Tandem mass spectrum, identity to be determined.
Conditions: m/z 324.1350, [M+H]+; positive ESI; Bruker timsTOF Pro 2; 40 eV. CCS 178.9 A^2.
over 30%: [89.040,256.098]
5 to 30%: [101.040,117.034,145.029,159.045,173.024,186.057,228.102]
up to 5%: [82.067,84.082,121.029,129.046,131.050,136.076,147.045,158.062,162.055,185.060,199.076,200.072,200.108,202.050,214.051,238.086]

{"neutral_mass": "323.1270", "precursor_ion": "C18H18N3O3+", "fragments": "256.098 C15H14NO3+; 173.024 C10H5O3+; 145.029 C9H5O2+", "formula": "C18H17N3O3", "rdbe": "12", "groups": "amide, benzene ring, pyrrolidine, pyrazole", "smiles": "O=C(c1cc(=O)c2ccccc2o1)N1CCCC1Cn1cccn1"}
